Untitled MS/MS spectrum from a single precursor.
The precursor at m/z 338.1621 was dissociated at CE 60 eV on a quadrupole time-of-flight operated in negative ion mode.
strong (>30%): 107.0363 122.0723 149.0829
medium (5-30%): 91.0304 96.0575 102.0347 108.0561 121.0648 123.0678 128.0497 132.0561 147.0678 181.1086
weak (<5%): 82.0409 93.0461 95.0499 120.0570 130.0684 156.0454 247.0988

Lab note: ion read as [M-H]-, so M = 338.1621 + 1.0073 = 339.1694 Da.
Formula: C18H21N5O2, -0.4 ppm, RDBE 11 (one of 29 candidates at 10 ppm).
Interpreting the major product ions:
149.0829 C7H9N4-, loss of C11H11NO2
147.0678 C7H7N4-, loss of C11H13NO2
132.0561 C7H6N3-, loss of C11H14N2O2
128.0497 C9H6N-, loss of C9H14N4O2
122.0723 C6H8N3-, loss of C12H12N2O2
107.0363 C4H3N4-, loss of C14H17NO2
102.0347 C7H4N-, loss of C11H16N4O2
Identification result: 4-{3-[(2S,4R)-4-methoxy-2-(3-methyl-1H-1,2,4-triazol-5-yl)pyrrolidin-1-yl]-3-oxopropyl}benzonitrile (C18H21N5O2) with SMILES COC1CC(c2nc(C)n[nH]2)N(C(=O)CCc2ccc(C#N)cc2)C1.
